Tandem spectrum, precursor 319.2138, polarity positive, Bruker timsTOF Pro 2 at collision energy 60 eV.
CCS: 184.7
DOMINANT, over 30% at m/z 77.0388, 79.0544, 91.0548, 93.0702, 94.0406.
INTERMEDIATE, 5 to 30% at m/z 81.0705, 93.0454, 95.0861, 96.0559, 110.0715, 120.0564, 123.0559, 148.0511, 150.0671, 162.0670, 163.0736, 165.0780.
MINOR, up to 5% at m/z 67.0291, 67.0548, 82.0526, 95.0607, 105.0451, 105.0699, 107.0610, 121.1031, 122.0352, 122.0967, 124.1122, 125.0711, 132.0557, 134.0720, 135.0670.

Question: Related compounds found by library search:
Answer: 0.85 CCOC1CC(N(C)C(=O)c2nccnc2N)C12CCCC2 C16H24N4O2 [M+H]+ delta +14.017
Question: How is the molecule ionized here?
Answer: [M+H]+
Question: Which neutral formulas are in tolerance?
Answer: C14H27FN4O3 (-0.6 ppm), C17H26N4O2 (+3.0 ppm), C14H30N4O2S (-7.6 ppm), C10H23FN10O (+7.8 ppm), C22H26N2 (-9.7 ppm); 14 CHNOPSFCl formulas within 10 ppm
Question: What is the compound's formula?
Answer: C17H26N4O2
Question: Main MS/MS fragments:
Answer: 94.0406 C4H4N3+, 79.0544 C6H7+, 77.0388 C6H5+
Question: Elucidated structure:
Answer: CCOC1CC(N(C)C(=O)c2nccnc2N)C12CCCCC2
